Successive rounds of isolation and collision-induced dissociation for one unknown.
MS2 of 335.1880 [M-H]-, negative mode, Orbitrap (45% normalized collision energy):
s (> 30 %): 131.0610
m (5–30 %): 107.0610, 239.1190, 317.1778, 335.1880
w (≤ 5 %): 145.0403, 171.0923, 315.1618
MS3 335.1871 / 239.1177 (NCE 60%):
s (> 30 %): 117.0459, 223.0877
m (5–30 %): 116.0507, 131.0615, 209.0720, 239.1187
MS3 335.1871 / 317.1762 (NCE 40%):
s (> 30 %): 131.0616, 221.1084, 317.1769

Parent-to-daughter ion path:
C20H23N4O-, minus C5H8N2 gives C15H15N2O-
C20H23N4O-, minus H2O gives C20H21N4-
Chemical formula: C20H24N4O. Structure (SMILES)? Cc1c(C2Nc3ccccc3NC3=C2C(=O)CC(C)(C)C3)cnn1C.
